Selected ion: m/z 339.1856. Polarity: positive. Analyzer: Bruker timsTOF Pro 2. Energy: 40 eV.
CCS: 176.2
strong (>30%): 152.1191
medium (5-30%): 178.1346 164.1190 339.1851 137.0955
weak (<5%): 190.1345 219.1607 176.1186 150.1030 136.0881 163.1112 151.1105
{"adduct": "[M+H]+", "formula": "C16H26N4O2S", "smiles": "C1CN(c2nc(C)cc(C(C)C)n2)CCN1S(=O)(=O)C1(C)CC1"}
